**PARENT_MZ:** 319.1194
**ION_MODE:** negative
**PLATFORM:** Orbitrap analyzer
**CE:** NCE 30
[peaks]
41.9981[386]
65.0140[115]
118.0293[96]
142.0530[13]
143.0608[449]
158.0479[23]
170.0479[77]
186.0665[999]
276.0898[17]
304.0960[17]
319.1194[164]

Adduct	[M-H]-
Formula	C18H16N4O2
Smiles	COc1ccc(C=NNC(=O)c2cc(-c3ccccc3)n[nH]2)cc1
Name	5-Phenyl-2H-pyrazole-3-carboxylic acid (4-methoxy-benzylidene)-hydrazide
